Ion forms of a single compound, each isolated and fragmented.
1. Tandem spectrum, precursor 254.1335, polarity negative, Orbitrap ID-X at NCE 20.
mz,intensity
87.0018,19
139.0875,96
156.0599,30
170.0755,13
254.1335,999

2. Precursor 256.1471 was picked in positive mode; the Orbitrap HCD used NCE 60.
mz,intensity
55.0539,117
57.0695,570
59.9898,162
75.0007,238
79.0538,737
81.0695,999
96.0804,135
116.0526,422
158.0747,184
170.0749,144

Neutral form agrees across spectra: 255.1408 from 254.1335 as [M-H]-, 255.1398 from 256.1471 as [M+H]+.
Question: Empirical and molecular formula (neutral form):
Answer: C12H21N3OS
Question: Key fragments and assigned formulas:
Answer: from the [M+H]+ precursor, 170.0749 C7H12N3S+, 158.0747 C6H12N3S+, 81.0695 C6H9+, 79.0538 C6H7+, 57.0695 C4H9+
Question: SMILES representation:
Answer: CC(C)(C)c1nsc(NCC2(O)CCCC2)n1
